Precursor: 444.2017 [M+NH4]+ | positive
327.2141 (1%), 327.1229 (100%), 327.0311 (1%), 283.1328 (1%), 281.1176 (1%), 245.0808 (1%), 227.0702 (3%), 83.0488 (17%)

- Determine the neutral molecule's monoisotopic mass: 426.1679
- Formula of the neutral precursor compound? C24H26O7
- What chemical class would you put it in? Pyranocoumarins
- SMILES: CC(C)=CC(=O)OC1c2c(ccc3ccc(=O)oc23)OC(C)(C)C1OC(=O)C=C(C)C
- Compound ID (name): [8,8-dimethyl-9-(3-methylbut-2-enoyloxy)-2-oxo-9,10-dihydropyrano[2,3-f]chromen-10-yl] 3-methylbut-2-enoate
- Known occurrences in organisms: Glehnia littoralis
- MS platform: Orbitrap ID-X
- Collision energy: NCE 15
